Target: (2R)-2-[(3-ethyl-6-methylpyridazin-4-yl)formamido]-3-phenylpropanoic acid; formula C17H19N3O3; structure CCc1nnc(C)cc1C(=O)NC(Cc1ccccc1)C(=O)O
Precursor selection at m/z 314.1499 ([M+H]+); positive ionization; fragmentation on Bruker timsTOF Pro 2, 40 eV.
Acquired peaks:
mz_array = [149.072, 121.077, 268.145, 122.084, 162.067, 120.082, 240.150, 176.083, 213.139, 77.040, 91.055, 151.087, 177.090, 223.124, 241.139, 166.099]
intensity_array = [1.00, 0.34, 0.30, 0.28, 0.11, 0.08, 0.08, 0.08, 0.06, 0.05, 0.05, 0.05, 0.05, 0.04, 0.04, 0.02]
label = ["C8H9N2O+", "C7H9N2+", "C16H18N3O+", "C7H10N2+", "C8H8N3O+", "C8H10N+", "C15H18N3+", "C9H10N3O+", "", "C6H5+", "C7H7+", "C8H11N2O+", "", "", "", "C8H12N3O+"]
